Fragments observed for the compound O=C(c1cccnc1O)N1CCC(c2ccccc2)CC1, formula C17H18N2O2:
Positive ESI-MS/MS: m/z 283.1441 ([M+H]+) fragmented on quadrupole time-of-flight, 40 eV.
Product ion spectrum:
{"peak_list": [[84.0813, 5, "C5H10N+"], [94.0295, 25, "C5H4NO+"], [122.0247, 100, "C6H4NO2+"], [162.1288, 33, "C11H16N+"]]}
